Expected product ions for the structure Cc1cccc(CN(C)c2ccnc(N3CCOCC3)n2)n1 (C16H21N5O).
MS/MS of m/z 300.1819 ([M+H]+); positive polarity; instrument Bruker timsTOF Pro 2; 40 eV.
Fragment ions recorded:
[
- 106.0662;53 = C7H8N+
- 149.0833;83 = C7H9N4+
- 163.0987;100 = C8H11N4+
- 193.1094;49 = C9H13N4O+
- 242.1311;17
- 256.1570;33 = C14H18N5+
- 300.1830;85 = C16H22N5O+
]
CCS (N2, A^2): 172.3
